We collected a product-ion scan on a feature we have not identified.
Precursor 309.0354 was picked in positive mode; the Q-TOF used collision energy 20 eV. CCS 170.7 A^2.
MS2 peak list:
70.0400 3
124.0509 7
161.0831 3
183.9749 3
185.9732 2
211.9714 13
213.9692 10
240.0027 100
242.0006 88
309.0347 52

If [M+H]+ is correct, the neutral compound is 309.0354 - 1.0073 = 308.0281 Da.
The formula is C12H13BrN4O (+2.8 ppm, RDBE 8).
Main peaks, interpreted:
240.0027 C10H11BrNO+, loss of C2H3N3
211.9714 C8H7BrNO+, loss of C4H7N3
124.0509 C5H6N3O+, loss of C7H8BrN
The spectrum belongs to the C12H13BrN4O compound Cc1cc(NC(=O)CCn2cncn2)ccc1Br.
